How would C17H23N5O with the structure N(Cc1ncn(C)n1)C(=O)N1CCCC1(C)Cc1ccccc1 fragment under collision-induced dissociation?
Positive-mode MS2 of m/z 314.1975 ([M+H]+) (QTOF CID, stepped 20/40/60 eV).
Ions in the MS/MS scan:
69.045 3
84.081 22
91.055 38
96.056 33
105.071 8
113.083 44
115.055 3
117.071 10
129.070 3
131.086 4
139.062 5
160.113 3
176.144 12
185.097 2
186.092 5
202.123 100
314.198 16
CCS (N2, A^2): 170.3
